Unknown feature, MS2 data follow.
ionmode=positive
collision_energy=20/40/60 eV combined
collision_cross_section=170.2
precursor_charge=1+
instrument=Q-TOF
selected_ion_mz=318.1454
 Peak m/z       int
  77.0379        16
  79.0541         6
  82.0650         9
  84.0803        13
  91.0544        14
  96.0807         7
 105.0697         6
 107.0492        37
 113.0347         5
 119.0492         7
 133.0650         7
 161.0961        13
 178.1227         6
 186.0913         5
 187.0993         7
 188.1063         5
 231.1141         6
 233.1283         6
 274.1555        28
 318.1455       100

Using [M+H]+, the arithmetic 318.1454 - 1.0073 gives 317.1381 Da for M.
Exam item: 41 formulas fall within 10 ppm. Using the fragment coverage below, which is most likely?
C9H19N9O2S -0.4 ppm, 65%
C16H19N3O4 +1.8 ppm, 80%
C14H16FN7O -6.0 ppm, 64%
C9H16FN9O3 +6.7 ppm, 66%
C14H18F3N3O2 +9.5 ppm, 64%
Looks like C16H19N3O4 is the answer: fragments fit, +1.8 ppm, RDBE 9.
Explaining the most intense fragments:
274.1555 C15H20N3O2+, loss of CO2
161.0961 C11H13O+, loss of C5H7N3O3
107.0492 C7H7O+, loss of C9H13N3O3
91.0544 C7H7+, loss of C9H13N3O4
84.0803 C5H10N+, loss of C11H10N2O4
82.0650 C5H8N+, loss of C11H12N2O4
77.0379 C6H5+, loss of C10H15N3O4; phenyl
Possible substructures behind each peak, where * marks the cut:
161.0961 *CCC(C*)COc1ccccc1
107.0492 *COc1ccccc1
84.0803 *CC1CCN(*)C1
82.0650 *CC1CCN(*)C1
Assigned: 5-methyl-3-{2-oxo-2-[3-(phenoxymethyl)pyrrolidin-1-yl]ethyl}-2,3-dihydro-1,3,4-oxadiazol-2-one / C16H19N3O4 / Cc1nn(CC(=O)N2CCC(COc3ccccc3)C2)c(=O)o1
